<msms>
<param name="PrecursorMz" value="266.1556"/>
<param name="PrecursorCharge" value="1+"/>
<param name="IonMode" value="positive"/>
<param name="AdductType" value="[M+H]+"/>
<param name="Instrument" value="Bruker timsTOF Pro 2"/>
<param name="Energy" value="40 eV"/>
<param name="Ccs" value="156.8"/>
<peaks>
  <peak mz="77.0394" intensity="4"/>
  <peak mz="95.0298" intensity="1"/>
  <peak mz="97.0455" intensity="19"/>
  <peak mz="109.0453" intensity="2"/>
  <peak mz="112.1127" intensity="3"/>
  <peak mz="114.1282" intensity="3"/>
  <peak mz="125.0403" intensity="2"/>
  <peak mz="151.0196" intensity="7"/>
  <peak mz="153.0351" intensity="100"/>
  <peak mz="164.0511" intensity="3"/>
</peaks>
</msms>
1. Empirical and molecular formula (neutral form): C15H20FNO2
2. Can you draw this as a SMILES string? CC1CCN(Cc2ccc(F)cc2C(=O)O)C(C)C1
